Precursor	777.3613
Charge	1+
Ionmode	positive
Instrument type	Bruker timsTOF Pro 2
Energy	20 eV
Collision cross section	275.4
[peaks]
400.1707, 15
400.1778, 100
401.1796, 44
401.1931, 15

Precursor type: [2M+Na]+. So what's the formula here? C21H23N5O2.
